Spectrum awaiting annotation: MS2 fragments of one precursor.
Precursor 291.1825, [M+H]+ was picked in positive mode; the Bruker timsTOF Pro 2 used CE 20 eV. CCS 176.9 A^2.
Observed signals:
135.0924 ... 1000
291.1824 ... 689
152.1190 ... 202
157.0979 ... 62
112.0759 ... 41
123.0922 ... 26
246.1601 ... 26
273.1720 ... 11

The [M+H]+ assignment implies a neutral mass of 291.1825 - 1.0073 = 290.1752 Da.
There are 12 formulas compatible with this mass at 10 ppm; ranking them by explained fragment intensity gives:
C15H22N4O2 +3.3 ppm, 100%
C8H19FN10O +8.6 ppm, 95%
C8H22N10S +0.9 ppm, 94%
Peak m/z 157.0979 is consistent with C7H13N2O2+, a subformula of C15H22N4O2 but not of C8H19FN10O.
C15H22N4O2 accounts for the largest share of fragment intensity and is selected (+3.3 ppm, RDBE 7).
Peak-by-peak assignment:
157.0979 C7H13N2O2+, loss of C8H10N2
152.1190 C8H14N3+, loss of C7H9NO2
135.0924 C8H11N2+, loss of C7H12N2O2
112.0759 C6H10NO+, loss of C9H13N3O
Assigned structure CC1CC(=O)NC(C(=O)NCc2[nH]nc3c2CCCC3)C1; molecular formula C15H22N4O2.
